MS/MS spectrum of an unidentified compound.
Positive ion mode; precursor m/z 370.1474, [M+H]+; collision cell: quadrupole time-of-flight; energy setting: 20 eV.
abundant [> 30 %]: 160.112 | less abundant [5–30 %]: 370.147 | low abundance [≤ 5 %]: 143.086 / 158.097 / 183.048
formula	C21H23NO3S
smiles	CCS(=O)(=O)c1cccc(CC(=O)N2Cc3ccccc3C3(CC3)C2)c1
